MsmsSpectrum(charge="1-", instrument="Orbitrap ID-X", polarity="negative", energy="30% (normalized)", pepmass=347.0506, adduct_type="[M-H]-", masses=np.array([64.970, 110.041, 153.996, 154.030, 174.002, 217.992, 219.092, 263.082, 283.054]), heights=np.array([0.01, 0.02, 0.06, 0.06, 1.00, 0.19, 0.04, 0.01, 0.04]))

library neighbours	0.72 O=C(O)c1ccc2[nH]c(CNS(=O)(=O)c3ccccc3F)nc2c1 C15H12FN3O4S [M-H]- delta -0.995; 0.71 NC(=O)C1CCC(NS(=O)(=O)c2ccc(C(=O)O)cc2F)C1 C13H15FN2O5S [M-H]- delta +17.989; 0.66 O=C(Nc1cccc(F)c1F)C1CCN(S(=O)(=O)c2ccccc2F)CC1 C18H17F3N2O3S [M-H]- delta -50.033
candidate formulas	C16H13FN2O4S (-0.4 ppm), C10H21ClN2O5S2 (-0.5 ppm), C17H17O4PS (-1.8 ppm), C11H14ClFN6O2S (+2.1 ppm), C9H13FN8O2S2 (-2.3 ppm); 66 CHNOPSFCl formulas within 5 ppm
formula	C16H13FN2O4S
groups	carboxylic acid; sulfonamide; benzene ring; indole; aryl fluoride
smiles	O=C(O)c1ccc(S(=O)(=O)NCc2cc3ccccc3[nH]2)c(F)c1
